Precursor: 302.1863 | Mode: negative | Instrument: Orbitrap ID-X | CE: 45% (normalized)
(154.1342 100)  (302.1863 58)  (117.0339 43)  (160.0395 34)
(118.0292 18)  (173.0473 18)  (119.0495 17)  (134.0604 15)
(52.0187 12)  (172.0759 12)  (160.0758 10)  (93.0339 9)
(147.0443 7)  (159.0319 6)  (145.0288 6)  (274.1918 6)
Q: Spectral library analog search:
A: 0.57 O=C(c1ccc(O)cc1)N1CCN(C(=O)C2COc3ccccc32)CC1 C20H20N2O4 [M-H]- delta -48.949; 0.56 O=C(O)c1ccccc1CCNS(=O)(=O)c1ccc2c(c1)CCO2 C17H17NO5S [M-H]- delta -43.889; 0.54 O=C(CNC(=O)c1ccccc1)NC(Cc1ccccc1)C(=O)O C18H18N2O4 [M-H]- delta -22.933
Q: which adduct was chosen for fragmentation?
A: [M-H]-
Q: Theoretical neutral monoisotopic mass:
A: 303.1947
Q: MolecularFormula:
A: C17H25N3O2
Q: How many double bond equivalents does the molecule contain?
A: 7
Q: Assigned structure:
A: CN(C)CCCNCCCNc1cc(=O)oc2ccccc12
Q: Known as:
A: 4-[(3-{[3-(dimethylamino)propyl]amino}propyl)amino]-2H-chromen-2-one
